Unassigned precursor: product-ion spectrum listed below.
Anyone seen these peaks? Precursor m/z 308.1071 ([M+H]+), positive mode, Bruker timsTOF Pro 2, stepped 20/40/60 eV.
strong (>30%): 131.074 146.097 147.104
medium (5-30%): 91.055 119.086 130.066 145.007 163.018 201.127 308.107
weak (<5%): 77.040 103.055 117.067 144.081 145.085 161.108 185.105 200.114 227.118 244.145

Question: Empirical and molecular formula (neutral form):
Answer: C14H17N3O3S
Question: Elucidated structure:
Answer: Cc1cc2c(cc1C)N(S(=O)(=O)c1c(N)noc1C)CC2
